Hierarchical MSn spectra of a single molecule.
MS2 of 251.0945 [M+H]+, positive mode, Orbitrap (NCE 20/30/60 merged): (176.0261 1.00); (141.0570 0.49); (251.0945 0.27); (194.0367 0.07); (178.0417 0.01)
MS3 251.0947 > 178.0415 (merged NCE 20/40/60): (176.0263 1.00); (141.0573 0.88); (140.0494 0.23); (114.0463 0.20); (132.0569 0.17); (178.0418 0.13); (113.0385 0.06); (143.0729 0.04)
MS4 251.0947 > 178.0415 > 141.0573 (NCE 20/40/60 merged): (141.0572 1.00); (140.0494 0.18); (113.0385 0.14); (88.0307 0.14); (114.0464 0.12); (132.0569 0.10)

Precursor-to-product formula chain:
C13H16ClN2O+ -(C3H7NO)-> C10H9ClN+ -(ClH2)-> C10H7N+
Q: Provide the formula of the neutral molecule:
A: C13H15ClN2O
Q: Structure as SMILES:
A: CC(O)CNCc1ccc(Cl)c2cccnc12
